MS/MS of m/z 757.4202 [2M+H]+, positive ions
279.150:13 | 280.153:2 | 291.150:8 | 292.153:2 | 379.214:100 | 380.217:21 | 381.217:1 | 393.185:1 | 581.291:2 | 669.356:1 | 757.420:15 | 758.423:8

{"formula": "C22H26N4O2", "fragments": "379.214 C22H27N4O2+, 291.150 C19H19N2O+, 279.150 C18H19N2O+", "smiles": "CCNC(=O)NCc1ccc(NC(=O)Cc2cn(CC)c3ccccc23)cc1", "instrument": "Bruker timsTOF Pro 2", "collision_energy": "20 eV", "ccs": "273.7"}
